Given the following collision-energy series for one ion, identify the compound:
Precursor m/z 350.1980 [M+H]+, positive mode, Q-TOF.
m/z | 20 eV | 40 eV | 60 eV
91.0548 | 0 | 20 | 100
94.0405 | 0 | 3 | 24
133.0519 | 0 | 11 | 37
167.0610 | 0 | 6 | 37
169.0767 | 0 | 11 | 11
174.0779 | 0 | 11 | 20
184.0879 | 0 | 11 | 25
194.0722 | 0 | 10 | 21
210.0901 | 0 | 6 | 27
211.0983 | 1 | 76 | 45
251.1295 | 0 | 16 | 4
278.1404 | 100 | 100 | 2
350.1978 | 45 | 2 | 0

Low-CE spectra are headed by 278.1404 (C16H16N5+); high-CE spectra are headed by 91.0548 (C7H7+).
1. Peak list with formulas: 278.1404 C16H16N5+, 211.0983 C12H11N4+, 174.0779 C8H8N5+, 133.0519 C6H5N4+, 91.0548 C7H7+
2. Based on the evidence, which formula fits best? C20H23N5O
3. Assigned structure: CC1(C)COC(c2ccccc2)CN1c1nccn2c(C3CC3)nnc12
4. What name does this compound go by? 4-{3-cyclopropyl-[1,2,4]triazolo[4,3-a]pyrazin-8-yl}-5,5-dimethyl-2-phenylmorpholine
